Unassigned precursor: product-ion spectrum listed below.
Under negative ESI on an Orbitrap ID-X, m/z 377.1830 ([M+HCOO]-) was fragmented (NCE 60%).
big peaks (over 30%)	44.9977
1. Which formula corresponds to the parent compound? C17H24N4O3
2. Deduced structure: CC(=O)NCC1CCn2ncc(C(=O)N3CCOCC34CC4)c2C1
